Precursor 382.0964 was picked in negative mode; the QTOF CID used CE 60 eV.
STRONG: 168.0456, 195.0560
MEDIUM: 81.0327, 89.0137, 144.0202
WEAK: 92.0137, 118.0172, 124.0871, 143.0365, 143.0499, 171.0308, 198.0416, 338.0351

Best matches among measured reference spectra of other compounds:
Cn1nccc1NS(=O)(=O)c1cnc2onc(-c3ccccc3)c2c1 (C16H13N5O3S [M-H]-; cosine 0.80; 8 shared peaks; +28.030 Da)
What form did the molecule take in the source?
[M-H]-
MolecularFormula:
C18H17N5O3S
Major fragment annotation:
124.0871 C6H10N3-; 89.0137 C5HN2-
Identify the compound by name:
3-phenyl-N-[1-(propan-2-yl)-1H-pyrazol-3-yl]-[1,2]oxazolo[5,4-b]pyridine-5-sulfonamide
Molecular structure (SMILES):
O=S(=O)(Nc1ccn(C(C)C)n1)c1cnc2onc(-c3ccccc3)c2c1
